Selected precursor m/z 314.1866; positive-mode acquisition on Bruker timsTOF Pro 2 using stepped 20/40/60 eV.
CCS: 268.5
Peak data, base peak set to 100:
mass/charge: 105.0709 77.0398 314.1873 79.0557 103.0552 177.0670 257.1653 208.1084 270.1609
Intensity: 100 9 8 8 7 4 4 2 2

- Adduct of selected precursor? [M+H]+
- Determine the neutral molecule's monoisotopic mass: 313.1790
- What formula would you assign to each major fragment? 177.0670 C9H9N2O2+; 105.0709 C8H9+; 103.0552 C8H7+; 79.0557 C6H7+; 77.0398 C6H5+
- Formula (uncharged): C18H23N3O2
- Anyone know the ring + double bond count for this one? 9
- Functional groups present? amide; benzene ring; pyrazole
- Enter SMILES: c1(C(=O)N(C)Cc2cccc(C)c2)n[nH]c2c1CC(C)OC2C
